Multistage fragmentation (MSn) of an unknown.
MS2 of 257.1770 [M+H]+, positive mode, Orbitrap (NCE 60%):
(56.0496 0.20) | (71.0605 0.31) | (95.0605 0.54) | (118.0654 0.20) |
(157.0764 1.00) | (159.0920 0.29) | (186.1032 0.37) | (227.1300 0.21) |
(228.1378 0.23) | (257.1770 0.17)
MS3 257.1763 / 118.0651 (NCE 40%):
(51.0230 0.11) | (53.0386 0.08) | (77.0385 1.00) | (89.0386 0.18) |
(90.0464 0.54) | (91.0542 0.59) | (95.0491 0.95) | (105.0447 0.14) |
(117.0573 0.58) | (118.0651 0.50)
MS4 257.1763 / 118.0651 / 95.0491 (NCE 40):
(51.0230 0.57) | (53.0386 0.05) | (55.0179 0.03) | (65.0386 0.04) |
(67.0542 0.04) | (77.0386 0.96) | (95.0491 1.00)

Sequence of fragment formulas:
C15H21N4+, minus C7H13N3 gives C8H8N+
Formula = C15H20N4
Name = N-ethyl-1,2-dimethyl-6-methylimino-N-phenylpyrimidin-4-amine
Smiles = CCN(c1ccccc1)c1cc(=NC)n(C)c(C)n1
